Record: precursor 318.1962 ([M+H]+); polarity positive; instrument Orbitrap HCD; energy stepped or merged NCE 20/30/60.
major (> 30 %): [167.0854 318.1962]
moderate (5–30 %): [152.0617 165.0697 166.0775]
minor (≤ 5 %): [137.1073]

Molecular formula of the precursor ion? C21H24N3+
Lost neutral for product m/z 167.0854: C8H13N3
What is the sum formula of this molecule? C21H23N3
How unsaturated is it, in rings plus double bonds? 12
Give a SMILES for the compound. Cc1cnn(CC2CN(C(c3ccccc3)c3ccccc3)C2)c1
